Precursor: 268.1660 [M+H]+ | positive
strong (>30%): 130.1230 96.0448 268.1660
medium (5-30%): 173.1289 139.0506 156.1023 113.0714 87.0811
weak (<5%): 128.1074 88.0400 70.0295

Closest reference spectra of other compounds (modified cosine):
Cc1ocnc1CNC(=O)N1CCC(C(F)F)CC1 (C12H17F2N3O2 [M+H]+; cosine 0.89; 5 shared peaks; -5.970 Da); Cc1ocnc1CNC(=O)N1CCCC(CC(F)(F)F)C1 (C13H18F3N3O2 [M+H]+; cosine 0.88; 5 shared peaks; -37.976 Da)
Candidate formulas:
C13H21N3O3 (+1.6 ppm), C8H22ClN7O (+4.8 ppm), C12H26ClNO3 (-5.2 ppm), C13H24ClF2N (+8.2 ppm); 10 CHNOPSFCl formulas within 10 ppm
Proposed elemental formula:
C13H21N3O3
Give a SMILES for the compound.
CCC1(C)CN(C(=O)NCc2ncoc2C)CCO1
MS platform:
Bruker timsTOF Pro 2
Energy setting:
20 eV
Collision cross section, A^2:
163.1
